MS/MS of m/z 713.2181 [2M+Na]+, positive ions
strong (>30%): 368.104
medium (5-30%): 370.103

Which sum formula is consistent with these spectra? C17H19N3O3S. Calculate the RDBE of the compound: 10. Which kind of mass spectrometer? Bruker timsTOF Pro 2. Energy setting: 40 eV. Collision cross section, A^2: 271.7.
